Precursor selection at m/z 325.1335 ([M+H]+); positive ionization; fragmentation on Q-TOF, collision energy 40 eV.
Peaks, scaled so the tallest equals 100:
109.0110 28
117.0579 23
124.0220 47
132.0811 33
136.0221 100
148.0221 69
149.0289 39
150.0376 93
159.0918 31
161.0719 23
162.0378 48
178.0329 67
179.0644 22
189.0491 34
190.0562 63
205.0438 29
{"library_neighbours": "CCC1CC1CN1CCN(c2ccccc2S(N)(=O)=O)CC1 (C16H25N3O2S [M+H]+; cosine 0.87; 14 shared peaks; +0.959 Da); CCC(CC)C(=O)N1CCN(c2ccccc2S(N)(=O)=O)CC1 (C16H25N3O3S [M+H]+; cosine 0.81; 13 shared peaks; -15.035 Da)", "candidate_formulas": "C14H20N4O3S (+1.9 ppm), C11H18F6N2O2 (-3.2 ppm), C12H22FN2O5P (+3.7 ppm), C14H20F4N2S (-6.5 ppm), C9H18F2N8OS (-9.3 ppm); 49 CHNOPSFCl formulas within 10 ppm", "formula": "C14H20N4O3S", "smiles": "NS(=O)(=O)c1ccccc1N1CCN(C(=O)NC2CC2)CC1"}
